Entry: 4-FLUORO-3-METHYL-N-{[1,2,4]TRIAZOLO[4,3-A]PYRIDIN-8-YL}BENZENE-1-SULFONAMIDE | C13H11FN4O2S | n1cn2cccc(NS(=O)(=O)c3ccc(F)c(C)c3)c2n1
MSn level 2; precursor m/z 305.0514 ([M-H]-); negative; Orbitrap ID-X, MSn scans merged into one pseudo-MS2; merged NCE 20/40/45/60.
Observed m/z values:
305.0510; 100 C13H10FN4O2S- | 241.0883; 3 | 189.0829; 28 | 189.0024; 26 | 173.0075; 40 C7H6FO2S- | 152.0299; 28 | 133.0517; 69 C6H5N4- | 132.0434; 4 C6H4N4- | 125.0406; 6 | 109.0459; 68 C7H6F- | 105.0328; 16 | 93.0200; 3 | 68.0254; 4 | 63.9623; 9 O2S-
